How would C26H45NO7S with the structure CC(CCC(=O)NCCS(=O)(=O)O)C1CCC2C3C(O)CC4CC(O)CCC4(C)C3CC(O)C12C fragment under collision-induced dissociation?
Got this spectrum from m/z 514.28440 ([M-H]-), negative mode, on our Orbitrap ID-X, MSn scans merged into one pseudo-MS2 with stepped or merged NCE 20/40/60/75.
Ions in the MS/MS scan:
TALL [over 30%] at m/z 79.95703 [O3S-]; 106.98050 [C2H3O3S-]; 124.00696 [C2H6NO3S-].
MEDIUM [5 to 30%] at m/z 80.96470 [HO3S-]; 94.98047 [CH3O3S-]; 514.28276 [C26H44NO7S-].
SHORT [up to 5%] at m/z 43.01870 [C2H3O-].
